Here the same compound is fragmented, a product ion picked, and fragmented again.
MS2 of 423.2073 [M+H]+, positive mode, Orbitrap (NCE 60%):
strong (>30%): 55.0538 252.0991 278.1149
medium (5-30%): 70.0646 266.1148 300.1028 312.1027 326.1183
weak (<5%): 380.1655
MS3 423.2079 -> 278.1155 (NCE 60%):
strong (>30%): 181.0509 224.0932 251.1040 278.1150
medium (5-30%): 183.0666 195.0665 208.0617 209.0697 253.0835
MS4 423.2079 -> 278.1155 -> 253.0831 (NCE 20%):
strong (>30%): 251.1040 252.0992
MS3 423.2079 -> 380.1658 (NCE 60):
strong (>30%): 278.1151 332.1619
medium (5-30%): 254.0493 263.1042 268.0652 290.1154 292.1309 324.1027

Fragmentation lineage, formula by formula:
C21H27N8S+ -(C2H5N)-> C19H22N7S+
Q: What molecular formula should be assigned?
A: C21H26N8S
Q: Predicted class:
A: Diazinanes / Piperazines
Q: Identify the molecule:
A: KHK-IN-1
Q: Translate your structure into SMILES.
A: CSc1ccccc1Nc1nc(N2CCNCC2)nc2c(NCC3CC3)ncnc12
